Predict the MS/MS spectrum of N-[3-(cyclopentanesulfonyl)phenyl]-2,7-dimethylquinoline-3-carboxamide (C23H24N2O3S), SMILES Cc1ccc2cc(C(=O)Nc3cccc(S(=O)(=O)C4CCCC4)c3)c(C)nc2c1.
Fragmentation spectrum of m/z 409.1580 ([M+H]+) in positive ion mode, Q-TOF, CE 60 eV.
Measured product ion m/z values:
+++ (over 30%): 156.0820; 157.0893; 184.0765; 276.1264
++ (5 to 30%): 129.0711; 247.1237; 275.1185
+ (up to 5%): 128.0628; 141.0581; 142.0653; 155.0731; 232.1118; 233.1092; 249.1030; 261.1030
